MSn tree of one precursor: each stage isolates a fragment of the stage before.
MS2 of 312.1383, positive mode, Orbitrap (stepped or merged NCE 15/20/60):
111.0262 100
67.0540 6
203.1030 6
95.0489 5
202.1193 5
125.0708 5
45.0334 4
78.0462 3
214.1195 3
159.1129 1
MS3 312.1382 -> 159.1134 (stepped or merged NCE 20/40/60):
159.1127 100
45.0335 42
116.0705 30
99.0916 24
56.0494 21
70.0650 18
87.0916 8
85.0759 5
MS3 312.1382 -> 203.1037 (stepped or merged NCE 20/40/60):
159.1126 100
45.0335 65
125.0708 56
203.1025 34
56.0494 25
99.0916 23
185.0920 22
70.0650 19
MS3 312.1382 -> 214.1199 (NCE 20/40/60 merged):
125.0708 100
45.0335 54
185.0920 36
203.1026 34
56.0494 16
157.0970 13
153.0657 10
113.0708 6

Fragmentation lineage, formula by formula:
C14H22N3O3S+ -(C7H7NOS)-> C7H15N2O2+
C14H22N3O3S+ -(C5H6S)-> C9H16N3O3+
Which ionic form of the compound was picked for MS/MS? [M+H]+. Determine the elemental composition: C14H21N3O3S. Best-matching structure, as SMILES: COCC(=O)N1CCN(C(=O)NCc2ccc(C)s2)CC1.
